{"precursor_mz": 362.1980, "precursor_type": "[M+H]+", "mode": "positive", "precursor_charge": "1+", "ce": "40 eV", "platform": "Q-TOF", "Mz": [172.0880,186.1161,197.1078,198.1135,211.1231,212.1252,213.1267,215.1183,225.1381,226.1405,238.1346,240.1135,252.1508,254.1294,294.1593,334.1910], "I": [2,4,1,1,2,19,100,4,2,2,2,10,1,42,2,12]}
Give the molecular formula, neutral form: C21H23N5O. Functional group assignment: amide; benzene ring; imidazole; alkyne. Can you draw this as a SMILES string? C#CCCC1(CCC(=O)Nc2ccc(-c3cn4c(n3)CCCC4)cc2)N=N1.
